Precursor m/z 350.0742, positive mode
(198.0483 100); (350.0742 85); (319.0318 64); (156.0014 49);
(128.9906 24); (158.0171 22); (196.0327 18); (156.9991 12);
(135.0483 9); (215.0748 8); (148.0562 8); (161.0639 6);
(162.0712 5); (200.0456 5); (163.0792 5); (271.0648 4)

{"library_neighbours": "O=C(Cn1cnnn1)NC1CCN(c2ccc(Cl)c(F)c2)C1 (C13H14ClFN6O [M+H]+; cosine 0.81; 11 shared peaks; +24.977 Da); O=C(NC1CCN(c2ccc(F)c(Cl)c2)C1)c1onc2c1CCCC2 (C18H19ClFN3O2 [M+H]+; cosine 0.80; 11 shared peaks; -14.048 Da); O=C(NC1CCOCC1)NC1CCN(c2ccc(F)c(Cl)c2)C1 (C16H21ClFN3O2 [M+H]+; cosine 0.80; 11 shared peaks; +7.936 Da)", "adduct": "[M+H]+", "formula": "C13H17ClFN3O3S", "smiles": "CNS(=O)(=O)CC(=O)NC1CCN(c2ccc(F)c(Cl)c2)C1", "instrument": "Bruker timsTOF Pro 2", "collision_energy": "20/40/60 eV combined", "ccs": "178.0"}
